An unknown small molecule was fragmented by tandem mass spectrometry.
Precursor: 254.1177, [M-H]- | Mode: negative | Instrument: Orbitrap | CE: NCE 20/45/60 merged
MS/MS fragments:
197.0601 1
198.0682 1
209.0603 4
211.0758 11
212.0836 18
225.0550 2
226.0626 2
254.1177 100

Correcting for [M-H]-, the parent compound comes out at 254.1177 + 1.0073 = 255.1250 Da.
Searched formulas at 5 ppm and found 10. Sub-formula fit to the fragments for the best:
C6H15F2N7O2 -2.2 ppm, 90%
C16H17NO2 -3.7 ppm, 90%
C7H19FN5O2P -4.2 ppm, 90%
Rather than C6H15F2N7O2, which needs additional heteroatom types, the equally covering C16H17NO2 is selected (-3.7 ppm, RDBE 9).
So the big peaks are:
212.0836 C14H12O2-, loss of C2H4N
211.0758 C14H11O2-, loss of C2H5N
209.0603 C14H9O2-, loss of C2H7N
Classification: Organoheterocyclic compounds / Benzazepines
Formula C16H17NO2 - structure Oc1cc2c(cc1O)C(c1ccccc1)CNCC2.
